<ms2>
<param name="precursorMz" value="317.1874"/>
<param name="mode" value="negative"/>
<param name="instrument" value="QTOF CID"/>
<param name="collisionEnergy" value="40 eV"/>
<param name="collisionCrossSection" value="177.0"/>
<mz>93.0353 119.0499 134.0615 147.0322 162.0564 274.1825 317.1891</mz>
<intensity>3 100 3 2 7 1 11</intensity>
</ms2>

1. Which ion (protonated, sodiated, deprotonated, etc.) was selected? [M-H]-
2. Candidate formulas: C18H26N2O3 (+1.0 ppm), C11H26N8OS (-1.1 ppm), C16H31O4P (-4.1 ppm), C17H31ClO3 (-4.7 ppm); 17 CHNOPSFCl formulas within 10 ppm
3. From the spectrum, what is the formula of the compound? C18H26N2O3
4. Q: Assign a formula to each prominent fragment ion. 162.0564 C9H8NO2-, 134.0615 C8H8NO-, 119.0499 C8H7O-
5. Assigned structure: CC(NC(=O)N1CCC(C2CCOCC2)C1)c1cccc(O)c1
